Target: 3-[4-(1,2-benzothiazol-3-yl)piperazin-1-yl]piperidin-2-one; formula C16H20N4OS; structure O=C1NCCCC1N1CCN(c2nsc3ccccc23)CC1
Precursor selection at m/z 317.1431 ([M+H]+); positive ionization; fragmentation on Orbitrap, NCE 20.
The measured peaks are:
Large, above 30% of base peak: 317.1431 [C16H21N4OS+]. Medium, 5-30%: 220.0904 [C11H14N3S+]. Small, below 5%: 70.0650 [C4H8N+], 177.0483 [C9H9N2S+].
